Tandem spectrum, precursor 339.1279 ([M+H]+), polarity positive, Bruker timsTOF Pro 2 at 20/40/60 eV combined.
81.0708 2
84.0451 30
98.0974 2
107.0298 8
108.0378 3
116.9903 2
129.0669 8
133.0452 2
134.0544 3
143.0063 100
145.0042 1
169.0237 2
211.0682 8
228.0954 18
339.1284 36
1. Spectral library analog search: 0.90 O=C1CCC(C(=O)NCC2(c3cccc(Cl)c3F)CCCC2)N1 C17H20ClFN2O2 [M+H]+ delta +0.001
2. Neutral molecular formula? C17H20ClFN2O2
3. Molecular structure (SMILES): Clc1cc(F)ccc1C1(CNC(=O)C2CCC(=O)N2)CCCC1
